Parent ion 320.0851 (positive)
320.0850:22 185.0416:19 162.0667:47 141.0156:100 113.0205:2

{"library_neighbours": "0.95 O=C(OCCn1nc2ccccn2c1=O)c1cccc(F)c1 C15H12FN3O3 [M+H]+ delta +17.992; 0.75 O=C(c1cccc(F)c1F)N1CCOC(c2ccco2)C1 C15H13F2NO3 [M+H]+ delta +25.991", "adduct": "[M+H]+", "neutral_mass": "319.0768", "formula": "C15H11F2N3O3", "fragments": "185.0416 C9H7F2O2+; 162.0667 C8H8N3O+; 141.0156 C7H3F2O+", "rdbe": "11", "smiles": "O=C(OCCn1nc2ccccn2c1=O)c1ccc(F)c(F)c1", "name": "2-{3-oxo-2H,3H-[1,2,4]triazolo[4,3-a]pyridin-2-yl}ethyl 3,4-difluorobenzoate", "instrument": "Bruker timsTOF Pro 2", "collision_energy": "20 eV", "ccs": "169.5"}
